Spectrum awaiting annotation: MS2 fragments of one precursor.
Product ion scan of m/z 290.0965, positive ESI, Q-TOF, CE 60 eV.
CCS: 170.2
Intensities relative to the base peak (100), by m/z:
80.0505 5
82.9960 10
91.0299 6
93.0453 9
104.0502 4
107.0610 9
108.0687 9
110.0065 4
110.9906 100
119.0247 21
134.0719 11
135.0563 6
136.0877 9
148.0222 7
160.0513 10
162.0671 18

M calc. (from [M+H]+): 290.0965 - 1.0073 = 289.0892 Da
Taking C14H15N3O2S from the 38 candidates at 10 ppm (+2.5 ppm error, RDBE 9).
Observed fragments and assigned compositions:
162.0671 C8H8N3O+, loss of C6H8OS
160.0513 C8H6N3O+, loss of C6H10OS
134.0719 C7H8N3+, loss of C7H8O2S
119.0247 C6H3N2O+, loss of C8H13NOS
110.9906 C5H3OS+, loss of C9H13N3O
Spectrum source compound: O=C(Nc1ccc(N2CCOCC2)nc1)c1cccs1, C14H15N3O2S.
